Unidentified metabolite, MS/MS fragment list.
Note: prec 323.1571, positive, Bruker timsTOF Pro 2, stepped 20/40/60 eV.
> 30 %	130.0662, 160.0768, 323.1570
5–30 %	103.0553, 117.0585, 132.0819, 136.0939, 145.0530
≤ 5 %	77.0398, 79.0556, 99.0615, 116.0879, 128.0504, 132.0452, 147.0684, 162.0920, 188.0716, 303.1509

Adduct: [M+H]+
Neutral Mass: 322.1493
Precursor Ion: C17H21F2N2O2+
Fragments: 303.1509 C17H20FN2O2+, 136.0939 C6H12F2N+, 130.0662 C6H9FNO+, 117.0585 C5H8FNO+, 99.0615 C6H8F+
Neutral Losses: FH (hydrogen fluoride) to 303.1509
Formula: C17H20F2N2O2
Rdbe: 8
Groups: amide; methoxy; benzene ring; indole
Smiles: COc1cccc2[nH]cc(CC(=O)NC3CCC(F)(F)CC3)c12
